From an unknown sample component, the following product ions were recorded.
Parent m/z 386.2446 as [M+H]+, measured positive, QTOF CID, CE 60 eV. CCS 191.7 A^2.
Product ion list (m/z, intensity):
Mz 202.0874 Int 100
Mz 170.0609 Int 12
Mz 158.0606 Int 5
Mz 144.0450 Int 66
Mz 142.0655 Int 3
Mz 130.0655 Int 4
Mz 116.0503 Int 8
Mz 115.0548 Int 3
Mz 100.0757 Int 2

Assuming [M+H]+, what neutral mass results? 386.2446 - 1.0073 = 385.2373 Da.
10 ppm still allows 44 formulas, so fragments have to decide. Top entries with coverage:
C15H31N9OS +0.2 ppm, 57%
C22H31N3O3 +2.0 ppm, 100%
C17H32ClN7O +4.2 ppm, 50%
C27H31NO -8.4 ppm, 51%
Best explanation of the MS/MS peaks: C22H31N3O3 (+2.0 ppm, RDBE 9).
Explaining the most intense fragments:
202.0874 C12H12NO2+, loss of C10H20N2O
170.0609 C11H8NO+, loss of C11H24N2O2
158.0606 C10H8NO+, loss of C12H24N2O2
144.0450 C9H6NO+, loss of C13H26N2O2
116.0503 C8H6N+, loss of C14H26N2O3
Suggested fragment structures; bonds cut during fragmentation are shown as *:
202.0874 *C(=O)c1cn(CCOC)c2ccccc12
170.0609 *CCn1cc(C(*)=O)c2ccccc21
144.0450 *C(=O)c1cn(*)c2ccccc12
116.0503 *c1cn(*)c2ccccc12
We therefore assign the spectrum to COCCn1cc(C(=O)N2CCC(CN3CCOCC3)CC2)c2ccccc21, a compound of formula C22H31N3O3.
